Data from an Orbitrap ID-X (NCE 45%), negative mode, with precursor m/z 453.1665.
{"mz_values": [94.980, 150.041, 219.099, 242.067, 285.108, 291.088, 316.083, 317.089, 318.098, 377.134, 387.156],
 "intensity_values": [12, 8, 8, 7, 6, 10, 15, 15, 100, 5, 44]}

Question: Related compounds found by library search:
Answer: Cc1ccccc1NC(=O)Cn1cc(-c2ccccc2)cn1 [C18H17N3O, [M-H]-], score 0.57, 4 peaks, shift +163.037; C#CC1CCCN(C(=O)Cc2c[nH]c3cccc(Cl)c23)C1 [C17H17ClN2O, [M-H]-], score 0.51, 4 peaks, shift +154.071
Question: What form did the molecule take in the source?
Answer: [M-H]-
Question: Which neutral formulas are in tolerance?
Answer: C25H22N6O3 (-3.4 ppm), C21H26N8S2 (+3.5 ppm), C13H28ClN10O4P (+3.7 ppm), C20H28ClFN6OS (+4.4 ppm), C19H36Cl2N4S2 (-4.6 ppm); 122 CHNOPSFCl formulas within 5 ppm
Question: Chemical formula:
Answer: C25H22N6O3
Question: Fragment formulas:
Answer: 387.156 C21H19N6O2-, 318.098 C17H12N5O2-, 317.089 C17H11N5O2-, 316.083 C17H10N5O2-, 150.041 C5H4N5O-
Question: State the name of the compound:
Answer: Tirabrutinib
Question: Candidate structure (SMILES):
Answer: c1ccc(Oc2ccc(-n3c(=O)n(C4CCN(C(=O)C#CC)C4)c4ncnc(N)c43)cc2)cc1
